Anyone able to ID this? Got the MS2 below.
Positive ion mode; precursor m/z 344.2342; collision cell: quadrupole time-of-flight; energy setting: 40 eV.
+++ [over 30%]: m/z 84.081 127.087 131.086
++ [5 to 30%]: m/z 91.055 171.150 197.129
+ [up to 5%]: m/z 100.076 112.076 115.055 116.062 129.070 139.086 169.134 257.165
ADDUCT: [M+H]+
NEUTRAL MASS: 343.2260
PRECURSOR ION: C20H30N3O2+
FRAGMENTS: 197.129 C10H17N2O2+, 171.150 C9H19N2O+, 131.086 C10H11+, 129.070 C10H9+, 127.087 C6H11N2O+, 112.076 C6H10NO+, 91.055 C7H7+, 84.081 C5H10N+
DIAGNOSTIC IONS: 100.076 = methylene-morpholinium, 91.055 = benzyl/tropylium
FORMULA: C20H29N3O2
RDBE: 8
GROUPS: tertiary amine, urea, benzene ring, morpholine, pyrrolidine
SMILES: O=C(NCC1CC1c1ccccc1)N1CCCC1CN1CCOCC1
